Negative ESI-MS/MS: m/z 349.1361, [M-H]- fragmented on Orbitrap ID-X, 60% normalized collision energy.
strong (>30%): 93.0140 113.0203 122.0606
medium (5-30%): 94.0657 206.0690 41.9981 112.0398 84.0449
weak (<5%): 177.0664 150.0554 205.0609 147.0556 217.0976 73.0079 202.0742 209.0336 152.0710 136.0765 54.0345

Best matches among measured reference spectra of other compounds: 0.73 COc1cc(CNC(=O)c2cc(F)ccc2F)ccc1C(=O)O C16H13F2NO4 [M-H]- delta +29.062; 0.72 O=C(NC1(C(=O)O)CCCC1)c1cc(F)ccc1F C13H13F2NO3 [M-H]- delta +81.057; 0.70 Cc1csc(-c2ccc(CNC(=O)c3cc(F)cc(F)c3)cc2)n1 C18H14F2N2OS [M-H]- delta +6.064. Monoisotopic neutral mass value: 350.1442. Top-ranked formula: C18H20F2N2O3. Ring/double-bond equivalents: 9. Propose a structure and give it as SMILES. CCc1cc(C(=O)NC(CC)C(O)c2c(F)cccc2F)cc(=O)[nH]1.
